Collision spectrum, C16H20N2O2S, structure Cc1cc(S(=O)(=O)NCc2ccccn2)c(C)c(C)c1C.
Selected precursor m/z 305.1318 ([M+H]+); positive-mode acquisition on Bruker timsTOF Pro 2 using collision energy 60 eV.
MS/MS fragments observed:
strong (>30%): 105.070 91.054 117.070 [C9H9+] 133.102 [C10H13+] 115.054 [C9H7+] 118.078 [C9H10+] 77.039 [C6H5+] 79.054
medium (5-30%): 103.054 92.050 [C6H6N+] 93.070 131.086 [C10H11+] 107.061 [C6H7N2+] 80.050 [C5H6N+]
weak (<5%): 65.039 107.085
CCS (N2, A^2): 173.8
